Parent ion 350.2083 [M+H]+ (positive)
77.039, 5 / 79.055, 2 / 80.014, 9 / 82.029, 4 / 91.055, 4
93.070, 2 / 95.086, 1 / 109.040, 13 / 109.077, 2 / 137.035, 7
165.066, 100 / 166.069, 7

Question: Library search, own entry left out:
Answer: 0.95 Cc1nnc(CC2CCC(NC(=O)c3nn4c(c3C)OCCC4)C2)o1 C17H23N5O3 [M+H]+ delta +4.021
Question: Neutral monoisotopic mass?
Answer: 349.2002
Question: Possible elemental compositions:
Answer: C18H27N3O4 (+2.5 ppm), C15H31N3O4S (-7.2 ppm), C18H30ClF2NO (+7.5 ppm); 29 CHNOPSFCl formulas within 10 ppm
Question: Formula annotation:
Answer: C18H27N3O4
Question: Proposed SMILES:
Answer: CCOC1CC(NC(=O)c2nn3c(c2C)OCCC3)C12CCOCC2
Question: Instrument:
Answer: Bruker timsTOF Pro 2
Question: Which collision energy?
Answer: 60 eV
Question: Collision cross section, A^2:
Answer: 185.8
